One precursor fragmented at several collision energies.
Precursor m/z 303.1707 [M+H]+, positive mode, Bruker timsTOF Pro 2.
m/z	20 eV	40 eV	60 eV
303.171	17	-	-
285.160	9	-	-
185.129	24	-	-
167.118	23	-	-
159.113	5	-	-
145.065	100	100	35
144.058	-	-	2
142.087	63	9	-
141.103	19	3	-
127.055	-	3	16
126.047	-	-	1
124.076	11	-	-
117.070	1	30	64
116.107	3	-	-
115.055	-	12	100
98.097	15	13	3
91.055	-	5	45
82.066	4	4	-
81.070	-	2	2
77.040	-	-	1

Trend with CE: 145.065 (C10H9O+) dominant early, 115.055 (C9H7+) dominant late.
Empirical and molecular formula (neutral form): C17H22N2O3
Please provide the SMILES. CC(NC(=O)N1CCC(C)(O)CC1)c1cc2ccccc2o1
